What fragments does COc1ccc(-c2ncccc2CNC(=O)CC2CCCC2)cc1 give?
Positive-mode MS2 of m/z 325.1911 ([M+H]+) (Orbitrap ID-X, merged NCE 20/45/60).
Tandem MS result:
55.0542:7 83.0854:4 136.0504:2 155.0730:12 161.0820:16 165.1133:11 167.0731:4 183.0680:48 186.0913:5 187.0976:33 191.1289:2 198.0914:66 215.1181:13 325.1902:100
